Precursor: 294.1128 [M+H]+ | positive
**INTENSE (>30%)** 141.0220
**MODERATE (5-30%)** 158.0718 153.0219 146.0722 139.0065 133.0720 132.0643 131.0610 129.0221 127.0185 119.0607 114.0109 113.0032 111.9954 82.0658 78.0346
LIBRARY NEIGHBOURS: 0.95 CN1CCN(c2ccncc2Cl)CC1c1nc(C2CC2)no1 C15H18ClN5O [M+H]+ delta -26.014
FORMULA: C13H16ClN5O
FRAGMENTS: 141.0220 C6H6ClN2+; 114.0109 C5H5ClN+; 82.0658 C5H8N+
GROUPS: tertiary amine; pyridine; piperazine; aryl chloride
SMILES: Cc1noc(C2CN(c3ccncc3Cl)CCN2C)n1
NAME: 4-(3-chloropyridin-4-yl)-1-methyl-2-(3-methyl-1,2,4-oxadiazol-5-yl)piperazine
INSTRUMENT: Bruker timsTOF Pro 2
COLLISION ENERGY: 60 eV
CCS: 163.6
